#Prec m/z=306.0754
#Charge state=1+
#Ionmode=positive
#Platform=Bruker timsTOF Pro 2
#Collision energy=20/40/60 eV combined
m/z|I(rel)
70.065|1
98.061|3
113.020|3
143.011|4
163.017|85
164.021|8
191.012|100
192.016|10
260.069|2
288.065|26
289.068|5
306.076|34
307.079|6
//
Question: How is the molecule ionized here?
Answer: [M+H]+
Question: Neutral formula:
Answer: C13H11F4NO3
Question: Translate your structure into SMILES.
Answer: O=C(O)C1CCN(C(=O)c2cc(F)cc(C(F)(F)F)c2)C1
